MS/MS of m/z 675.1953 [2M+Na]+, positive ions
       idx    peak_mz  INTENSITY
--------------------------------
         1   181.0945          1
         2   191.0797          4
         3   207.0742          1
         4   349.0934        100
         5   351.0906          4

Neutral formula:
C15H19ClN2O4
Functional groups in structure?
amide; methoxy; benzene ring; pyrrolidine; aryl chloride
What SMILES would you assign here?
COCC1(C(N)=O)CCCN1C(=O)COc1ccccc1Cl
Assigned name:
1-[2-(2-chlorophenoxy)acetyl]-2-(methoxymethyl)pyrrolidine-2-carboxamide
Which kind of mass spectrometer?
Bruker timsTOF Pro 2
CE:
stepped 20/40/60 eV
CCS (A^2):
242.3
